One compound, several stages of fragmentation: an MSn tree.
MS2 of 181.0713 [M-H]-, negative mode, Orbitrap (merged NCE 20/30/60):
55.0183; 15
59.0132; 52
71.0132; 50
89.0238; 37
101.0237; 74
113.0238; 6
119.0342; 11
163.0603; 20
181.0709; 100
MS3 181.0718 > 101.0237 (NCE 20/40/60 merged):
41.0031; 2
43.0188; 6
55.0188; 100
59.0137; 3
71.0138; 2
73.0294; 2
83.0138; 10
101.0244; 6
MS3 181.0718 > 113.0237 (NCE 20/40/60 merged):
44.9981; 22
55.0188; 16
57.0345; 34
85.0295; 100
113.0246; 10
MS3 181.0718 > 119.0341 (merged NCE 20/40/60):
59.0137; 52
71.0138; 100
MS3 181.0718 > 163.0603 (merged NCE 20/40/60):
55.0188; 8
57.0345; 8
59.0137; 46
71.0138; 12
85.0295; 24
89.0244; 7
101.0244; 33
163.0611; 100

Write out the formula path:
C6H13O6- -(C2H8O3)-> C4H5O3-
C6H13O6- -(CH8O3)-> C5H5O3-
C6H13O6- -(C2H6O2)-> C4H7O4-
C6H13O6- -(H2O)-> C6H11O5-
Neutral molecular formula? C6H14O6. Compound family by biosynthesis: Carbohydrates > Saccharides > Monosaccharides. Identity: Allitol. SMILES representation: OCC(O)C(O)C(O)C(O)CO.
